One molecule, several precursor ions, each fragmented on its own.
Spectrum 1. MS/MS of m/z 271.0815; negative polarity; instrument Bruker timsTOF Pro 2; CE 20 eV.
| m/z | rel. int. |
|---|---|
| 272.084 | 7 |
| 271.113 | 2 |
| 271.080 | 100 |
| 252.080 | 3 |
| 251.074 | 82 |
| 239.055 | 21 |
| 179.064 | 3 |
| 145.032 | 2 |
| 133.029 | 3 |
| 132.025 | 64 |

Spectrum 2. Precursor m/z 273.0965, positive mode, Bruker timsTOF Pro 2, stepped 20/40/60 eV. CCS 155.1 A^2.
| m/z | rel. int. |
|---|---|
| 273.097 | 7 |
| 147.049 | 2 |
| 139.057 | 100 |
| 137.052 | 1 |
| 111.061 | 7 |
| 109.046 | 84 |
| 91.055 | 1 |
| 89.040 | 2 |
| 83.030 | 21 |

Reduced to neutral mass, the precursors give 272.0888 from 271.0815 as [M-H]-; 272.0892 from 273.0965 as [M+H]+.
FORMULA	C11H11F3N4O
FRAGMENTS	from the [M-H]- precursor, 251.074 C11H9F2N4O-, 239.055 C10H6F3N4-
NAME	5-(difluoromethyl)-N-[(5-fluoro-2-methoxyphenyl)methyl]-4H-1,2,4-triazol-3-amine
SMILES	C(Nc1nnc(C(F)F)[nH]1)c1cc(F)ccc1OC
